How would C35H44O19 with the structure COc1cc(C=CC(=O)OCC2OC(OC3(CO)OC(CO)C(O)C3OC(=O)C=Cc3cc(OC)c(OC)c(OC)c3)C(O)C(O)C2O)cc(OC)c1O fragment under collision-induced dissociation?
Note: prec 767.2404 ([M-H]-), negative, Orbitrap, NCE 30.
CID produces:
moderate: 237.0760 [C12H13O5-],265.0707 [C13H13O6-] | major: 223.0600 [C11H11O5-],205.0495 [C11H9O4-]
